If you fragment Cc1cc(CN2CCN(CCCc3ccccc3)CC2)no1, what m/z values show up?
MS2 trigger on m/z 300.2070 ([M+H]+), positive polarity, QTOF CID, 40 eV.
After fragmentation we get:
strong (>30%): 70.065 [C4H8N+] 91.054 [C7H7+] 98.084 [C5H10N2+] 217.170 [C14H21N2+]
medium (5-30%): 97.076 [C5H9N2+] 112.099 [C6H12N2+] 113.108 [C6H13N2+] 117.070 [C9H9+] 160.112 [C11H14N+] 162.128 [C11H16N+] 174.128 [C12H16N+] 202.147 [C13H18N2+]
weak (<5%): 82.065 [C5H8N+] 84.081 [C5H10N+] 111.092 [C6H11N2+] 125.108 [C7H13N2+] 139.087 [C7H11N2O+] 215.154 [C14H19N2+] 300.207 [C18H26N3O+]
